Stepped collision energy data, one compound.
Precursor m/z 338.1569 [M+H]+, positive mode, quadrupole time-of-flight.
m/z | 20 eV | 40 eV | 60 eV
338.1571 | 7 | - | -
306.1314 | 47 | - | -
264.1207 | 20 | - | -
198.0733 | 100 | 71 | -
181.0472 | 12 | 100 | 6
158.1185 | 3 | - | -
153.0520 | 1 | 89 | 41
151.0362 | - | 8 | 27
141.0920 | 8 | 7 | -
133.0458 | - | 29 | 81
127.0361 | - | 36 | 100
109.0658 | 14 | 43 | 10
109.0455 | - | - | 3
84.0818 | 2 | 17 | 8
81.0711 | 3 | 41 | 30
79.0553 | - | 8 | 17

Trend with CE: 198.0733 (C10H10F2NO+) dominant early, 127.0361 (C7H5F2+) dominant late.
Chemical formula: C18H21F2NO3. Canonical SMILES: COC(=O)CC1(NC(=O)C2CC2c2cc(F)ccc2F)CCCC1.
